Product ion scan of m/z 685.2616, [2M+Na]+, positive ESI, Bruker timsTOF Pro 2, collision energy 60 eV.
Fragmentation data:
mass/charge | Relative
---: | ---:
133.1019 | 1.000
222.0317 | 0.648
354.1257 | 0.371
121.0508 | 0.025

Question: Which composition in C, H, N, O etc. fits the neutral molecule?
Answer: C17H21N3O2S
Question: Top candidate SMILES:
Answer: Cc1cc(C)cc(C)c1CSc1nnc(CN2CCCC2=O)o1
